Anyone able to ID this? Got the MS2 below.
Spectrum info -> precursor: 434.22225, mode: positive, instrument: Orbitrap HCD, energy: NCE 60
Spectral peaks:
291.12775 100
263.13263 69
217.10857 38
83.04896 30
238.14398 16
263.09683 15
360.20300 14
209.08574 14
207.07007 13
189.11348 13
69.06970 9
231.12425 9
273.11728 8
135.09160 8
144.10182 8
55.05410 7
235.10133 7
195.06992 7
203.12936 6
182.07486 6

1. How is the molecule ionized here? [M+H]+
2. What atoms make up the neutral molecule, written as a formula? C21H31N5O3S
3. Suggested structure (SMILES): O=C(C1CCN(c2cnc(N3CCSCC3)nc2)CC1)N1CCC2(CC1)OCCO2
4. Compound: 8-{1-[2-(THIOMORPHOLIN-4-YL)PYRIMIDIN-5-YL]PIPERIDINE-4-CARBONYL}-1,4-DIOXA-8-AZASPIRO[4.5]DECANE
